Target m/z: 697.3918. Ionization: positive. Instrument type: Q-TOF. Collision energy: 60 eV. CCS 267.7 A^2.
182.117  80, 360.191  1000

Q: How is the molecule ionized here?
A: [2M+Na]+
Q: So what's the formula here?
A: C17H27N3O4
Q: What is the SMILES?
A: CCc1n[nH]c(=O)c(C(=O)N2CC(COC)OC(C)(C)C2)c1CC
